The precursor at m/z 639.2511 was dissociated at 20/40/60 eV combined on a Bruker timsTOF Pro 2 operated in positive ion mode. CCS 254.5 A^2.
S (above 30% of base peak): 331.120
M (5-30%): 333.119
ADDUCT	[2M+Na]+
FORMULA	C14H20N4O2S
